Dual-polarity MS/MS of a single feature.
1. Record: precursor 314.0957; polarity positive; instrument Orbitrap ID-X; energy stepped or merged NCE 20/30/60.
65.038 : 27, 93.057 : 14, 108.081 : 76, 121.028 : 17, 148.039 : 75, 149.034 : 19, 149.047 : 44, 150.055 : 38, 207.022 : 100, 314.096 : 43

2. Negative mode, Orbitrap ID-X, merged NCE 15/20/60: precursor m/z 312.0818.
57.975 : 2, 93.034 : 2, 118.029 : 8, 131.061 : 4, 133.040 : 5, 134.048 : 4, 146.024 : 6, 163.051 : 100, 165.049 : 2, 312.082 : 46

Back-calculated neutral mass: 313.0884 from 314.0957 as [M+H]+; 313.0891 from 312.0818 as [M-H]-.
Question: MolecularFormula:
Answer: C16H15N3O2S
Question: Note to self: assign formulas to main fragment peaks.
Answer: from the [M-H]- precursor, 163.051 C8H7N2O2-, 146.024 C8H4NO2-, 134.048 C7H6N2O-, 133.040 C7H5N2O-, 118.029 C7H4NO-
Question: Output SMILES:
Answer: Cc1cccc(NC(=S)NN=Cc2ccc3c(c2)OCO3)c1
